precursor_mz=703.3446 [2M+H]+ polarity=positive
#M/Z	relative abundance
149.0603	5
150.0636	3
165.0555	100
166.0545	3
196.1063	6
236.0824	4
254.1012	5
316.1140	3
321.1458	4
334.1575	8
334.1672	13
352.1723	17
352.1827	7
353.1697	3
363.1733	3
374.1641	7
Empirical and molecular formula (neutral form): C18H25NO6. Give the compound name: 2-methoxy-5-({2-[(oxan-2-yl)methoxy]propanamido}methyl)benzoic acid. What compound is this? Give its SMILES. COc1ccc(CNC(=O)C(C)OCC2CCCCO2)cc1C(=O)O. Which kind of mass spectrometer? Bruker timsTOF Pro 2. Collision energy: 40 eV. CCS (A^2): 260.7.
